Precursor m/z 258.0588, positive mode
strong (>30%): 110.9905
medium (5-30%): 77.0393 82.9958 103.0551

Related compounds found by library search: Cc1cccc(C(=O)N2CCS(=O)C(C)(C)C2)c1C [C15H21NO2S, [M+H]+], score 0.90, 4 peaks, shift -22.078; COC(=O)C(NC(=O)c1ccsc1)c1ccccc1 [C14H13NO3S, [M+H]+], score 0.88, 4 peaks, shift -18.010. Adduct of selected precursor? [M+H-H2O]+. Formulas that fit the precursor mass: C14H13NO3S (+1.7 ppm), C9H14ClN5OS (+4.8 ppm), C10H12F2N3O2P (-5.2 ppm), C8H14N5O2PS (+5.5 ppm); 33 CHNOPSFCl formulas within 10 ppm. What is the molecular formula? C14H13NO3S. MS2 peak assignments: 110.9905 C5H3OS+; 103.0551 C8H7+; 82.9958 C4H3S+; 77.0393 C6H5+. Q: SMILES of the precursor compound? c1cccc(C(CNC(=O)c2cccs2)C(=O)O)c1. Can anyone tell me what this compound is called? 2-phenyl-3-[(thiophen-2-yl)formamido]propanoic acid. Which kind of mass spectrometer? Bruker timsTOF Pro 2. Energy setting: 60 eV. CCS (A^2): 158.7.
